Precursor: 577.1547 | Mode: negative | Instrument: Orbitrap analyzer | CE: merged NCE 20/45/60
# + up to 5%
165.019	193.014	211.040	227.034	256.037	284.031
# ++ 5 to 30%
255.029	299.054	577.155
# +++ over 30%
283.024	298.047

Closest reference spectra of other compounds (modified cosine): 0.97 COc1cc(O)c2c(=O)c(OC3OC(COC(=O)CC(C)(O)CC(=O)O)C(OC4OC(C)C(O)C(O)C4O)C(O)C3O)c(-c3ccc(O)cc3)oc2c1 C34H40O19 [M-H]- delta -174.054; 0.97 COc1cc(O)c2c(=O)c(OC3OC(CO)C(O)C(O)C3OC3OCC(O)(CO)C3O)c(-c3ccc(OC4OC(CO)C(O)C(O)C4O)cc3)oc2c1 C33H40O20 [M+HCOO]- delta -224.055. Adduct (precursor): [M-H]-. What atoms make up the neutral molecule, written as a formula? C27H30O14. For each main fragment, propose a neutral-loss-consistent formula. 298.047 C16H10O6-; 283.024 C15H7O6-; 255.029 C14H7O5-. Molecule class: Phenylpropanoids and polyketides > Flavonoids > Flavonoid glycosides. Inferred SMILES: C1(O)C(C)OC(OC2C(Oc3c(-c4ccc(O)cc4)oc4cc(OC)cc(O)c4c3=O)OC(CO)C2O)C(O)C1O.
